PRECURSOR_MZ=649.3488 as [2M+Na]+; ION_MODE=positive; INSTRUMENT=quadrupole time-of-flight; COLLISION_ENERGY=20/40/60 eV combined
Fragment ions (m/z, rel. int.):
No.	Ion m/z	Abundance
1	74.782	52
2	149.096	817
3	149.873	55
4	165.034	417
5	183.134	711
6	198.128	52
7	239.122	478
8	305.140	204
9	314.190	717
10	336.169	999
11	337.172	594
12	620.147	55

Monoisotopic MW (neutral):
313.1790
Assigned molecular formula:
C18H23N3O2
Proposed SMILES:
CCOc1ccccc1C(C)NC(=O)c1cnn2c1CCCC2
Which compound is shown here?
N-[1-(2-ethoxyphenyl)ethyl]-4H,5H,6H,7H-pyrazolo[1,5-a]pyridine-3-carboxamide
